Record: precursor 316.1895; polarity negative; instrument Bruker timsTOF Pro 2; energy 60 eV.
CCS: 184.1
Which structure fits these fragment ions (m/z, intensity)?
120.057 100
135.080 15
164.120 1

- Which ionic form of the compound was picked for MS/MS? [M-H]-
- Neutral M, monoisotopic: 317.1964
- Which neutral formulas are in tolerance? C17H26F3NO (+0.4 ppm), C15H23N7O (+1.2 ppm), C15H31N3S2 (+2.6 ppm), C14H27F4NO2 (-3.2 ppm), C14H27N3O5 (+5.4 ppm); 16 CHNOPSFCl formulas within 10 ppm
- Formula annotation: C15H23N7O
- Identify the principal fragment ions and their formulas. 120.057 C6H6N3-
- What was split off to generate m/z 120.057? C9H16N4O
- 2D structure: CCN(CC)c1ccc(NC(=O)NCc2nncn2CC)cn1
